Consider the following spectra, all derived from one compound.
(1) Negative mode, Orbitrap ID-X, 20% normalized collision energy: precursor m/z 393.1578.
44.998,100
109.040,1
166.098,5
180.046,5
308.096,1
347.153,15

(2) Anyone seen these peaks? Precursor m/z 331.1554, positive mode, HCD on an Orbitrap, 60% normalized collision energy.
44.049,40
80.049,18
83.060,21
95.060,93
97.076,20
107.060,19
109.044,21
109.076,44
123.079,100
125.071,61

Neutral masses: 348.1596 from 393.1578 as [M+HCOO]-; 348.1587 from 331.1554 as [M+H-H2O]+.
FORMULA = C17H21FN4O3
FRAGMENTS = from the [M+HCOO]- precursor, 347.153 C17H20FN4O3-; 180.046 C9H7FNO2-; 166.098 C8H12N3O-
SMILES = Cn1cc(C2CN(C(=O)NCc3ccc(CO)c(F)c3)CCO2)cn1
